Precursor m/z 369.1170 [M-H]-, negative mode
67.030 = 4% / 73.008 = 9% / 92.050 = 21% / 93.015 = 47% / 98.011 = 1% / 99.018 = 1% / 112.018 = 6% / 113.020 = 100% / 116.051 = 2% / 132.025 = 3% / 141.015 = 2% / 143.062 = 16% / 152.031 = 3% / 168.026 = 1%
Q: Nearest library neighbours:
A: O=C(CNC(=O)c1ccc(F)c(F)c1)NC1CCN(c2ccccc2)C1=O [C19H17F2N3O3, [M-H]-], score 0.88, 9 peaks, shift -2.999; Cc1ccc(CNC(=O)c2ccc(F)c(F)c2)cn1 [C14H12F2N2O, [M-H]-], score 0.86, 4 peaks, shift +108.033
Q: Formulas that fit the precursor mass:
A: C19H16F2N4O2 (+0.4 ppm), C10H22ClF3N4O5 (+3.2 ppm), C15H27ClO6S (+7.0 ppm), C14H22F3N2O4P (-7.2 ppm); 114 CHNOPSFCl formulas within 10 ppm
Q: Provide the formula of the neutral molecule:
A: C19H16F2N4O2
Q: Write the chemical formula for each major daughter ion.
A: 143.062 C9H7N2-; 113.020 C6H3F2-; 112.018 C8H2N-; 93.015 C6H2F-; 73.008 C6H-
Q: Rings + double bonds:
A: 13
Q: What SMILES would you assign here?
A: O=C(CNC(=O)c1ccc(F)c(F)c1)NCc1ccccc1-n1ccnc1
Q: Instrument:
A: Bruker timsTOF Pro 2
Q: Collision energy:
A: 60 eV
Q: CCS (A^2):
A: 194.8
